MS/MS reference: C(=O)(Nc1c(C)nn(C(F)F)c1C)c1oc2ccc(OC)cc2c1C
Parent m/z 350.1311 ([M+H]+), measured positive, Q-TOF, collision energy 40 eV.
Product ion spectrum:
189.0553:999 133.0657:146 284.1158:54 188.0640:41 269.0928:35 350.1315:33 148.0522:30 145.0617:29 118.0421:20
